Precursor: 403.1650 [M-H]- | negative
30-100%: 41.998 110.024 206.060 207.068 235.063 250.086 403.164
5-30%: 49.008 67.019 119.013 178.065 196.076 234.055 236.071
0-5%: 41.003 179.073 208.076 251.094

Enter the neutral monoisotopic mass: 404.1736
Formulas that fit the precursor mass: C16H25F5N2O4 (-2.9 ppm), C24H24N2O4 (-3.3 ppm), C14H27F3N4O4S (+4.4 ppm), C18H29ClF4O3 (-4.6 ppm); 67 CHNOPSFCl formulas within 5 ppm
Proposed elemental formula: C24H24N2O4
Write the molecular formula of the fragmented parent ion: C24H23N2O4-
Is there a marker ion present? 41.998 = cyanate
Best-matching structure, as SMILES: CCOc1ccc(C(CNC(=O)c2ccco2)c2c[nH]c3ccccc23)cc1OC
Instrument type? Orbitrap ID-X, MSn scans merged into one pseudo-MS2
Energy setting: merged NCE 20/30/40/60
